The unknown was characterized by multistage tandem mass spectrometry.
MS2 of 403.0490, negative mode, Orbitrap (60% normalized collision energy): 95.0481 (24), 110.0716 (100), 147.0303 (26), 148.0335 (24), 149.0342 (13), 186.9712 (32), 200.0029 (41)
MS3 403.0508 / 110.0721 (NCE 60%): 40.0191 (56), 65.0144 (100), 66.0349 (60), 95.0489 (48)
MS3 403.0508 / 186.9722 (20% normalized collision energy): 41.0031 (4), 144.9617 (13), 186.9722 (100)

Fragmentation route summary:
C16H18Cl3N4O2-, minus C11H10Cl3NO2 gives C5H8N3-
C16H18Cl3N4O2-, minus C8H13ClN4O gives C8H5Cl2O-
- What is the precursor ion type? [M+Cl]-
- Elemental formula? C16H18Cl2N4O2
- Structure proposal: Cc1cc(NC(=O)N2CCOC(c3ccc(Cl)c(Cl)c3)C2)n(C)n1
